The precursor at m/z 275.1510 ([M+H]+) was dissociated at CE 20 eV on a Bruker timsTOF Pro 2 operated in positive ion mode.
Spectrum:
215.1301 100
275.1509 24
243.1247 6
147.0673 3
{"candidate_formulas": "C6H20ClFN8O (+1.7 ppm), C14H18N4O2 (+2.7 ppm), C9H19ClN8 (+5.8 ppm); 13 CHNOPSFCl formulas within 10 ppm", "formula": "C14H18N4O2", "smiles": "COC(=O)C(Nc1ccc2nccnc2n1)C(C)(C)C"}
